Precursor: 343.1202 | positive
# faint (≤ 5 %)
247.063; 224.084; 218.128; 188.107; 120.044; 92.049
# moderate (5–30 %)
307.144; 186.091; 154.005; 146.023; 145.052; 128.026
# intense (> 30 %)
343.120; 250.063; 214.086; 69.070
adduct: [M+H]+
neutral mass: 342.1135
formula: C19H19ClN2O2
precursor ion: C19H20ClN2O2+
fragments: 307.144 C19H19N2O2+, 250.063 C13H13ClNO2+, 214.086 C13H12NO2+, 186.091 C12H12NO+, 154.005 C7H5ClNO+, 146.023 C8H4NO2+, 128.026 C6H7ClN+, 69.070 C5H9+
rdbe: 11
smiles: C1(C(=O)Nc2cc(C(=O)Nc3ccccc3)ccc2Cl)CCCC1
name: 4-chloro-3-[(cyclopentylcarbonyl)amino]-N-phenylbenzamide
instrument: Orbitrap ID-X
collision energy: stepped or merged NCE 20/30/60
